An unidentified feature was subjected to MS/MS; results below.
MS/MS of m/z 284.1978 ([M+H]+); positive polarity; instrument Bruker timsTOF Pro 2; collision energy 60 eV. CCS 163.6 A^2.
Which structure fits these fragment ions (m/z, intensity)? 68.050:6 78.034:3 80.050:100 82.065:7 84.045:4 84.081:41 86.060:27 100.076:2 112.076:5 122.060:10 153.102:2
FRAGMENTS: 122.060 C7H8NO+; 112.076 C6H10NO+; 86.060 C4H8NO+; 84.081 C5H10N+; 84.045 C4H6NO+; 82.065 C5H8N+; 80.050 C5H6N+; 68.050 C4H6N+
FORMULA: C14H25N3O3
GROUPS: amide; methoxy; tertiary amine; pyrrolidine
SMILES: CNC(=O)CCN1CC(OC)CC1C(=O)N1CCCC1
